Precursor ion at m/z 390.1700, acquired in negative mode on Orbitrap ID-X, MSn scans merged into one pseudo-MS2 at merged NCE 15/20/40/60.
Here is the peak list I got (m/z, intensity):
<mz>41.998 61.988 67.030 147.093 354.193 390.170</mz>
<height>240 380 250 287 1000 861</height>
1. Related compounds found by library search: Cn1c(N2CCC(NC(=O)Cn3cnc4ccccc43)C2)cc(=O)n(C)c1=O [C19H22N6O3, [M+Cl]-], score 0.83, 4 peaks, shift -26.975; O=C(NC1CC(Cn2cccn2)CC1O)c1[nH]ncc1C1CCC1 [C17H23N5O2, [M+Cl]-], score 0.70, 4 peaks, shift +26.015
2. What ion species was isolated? [M+Cl]-
3. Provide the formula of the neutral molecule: C19H25N5O2
4. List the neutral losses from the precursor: ClH (hydrogen chloride) to 354.193
5. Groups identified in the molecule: amide; alcohol; pyrazole; pyrimidine
6. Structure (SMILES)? Cc1nc(C2CC2)nc(C)c1C(=O)NC1CC(Cn2cccn2)CC1O
